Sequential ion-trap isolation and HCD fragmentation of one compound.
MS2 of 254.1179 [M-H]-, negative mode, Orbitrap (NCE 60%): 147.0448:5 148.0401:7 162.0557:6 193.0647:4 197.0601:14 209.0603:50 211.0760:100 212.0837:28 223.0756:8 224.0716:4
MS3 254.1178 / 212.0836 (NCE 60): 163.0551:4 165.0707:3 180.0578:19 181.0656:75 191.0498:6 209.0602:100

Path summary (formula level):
C16H16NO2-, minus C2H4N gives C14H12O2-
Neutral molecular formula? C16H17NO2
Putative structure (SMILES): Oc1cc2c(cc1O)C(c1ccccc1)CNCC2
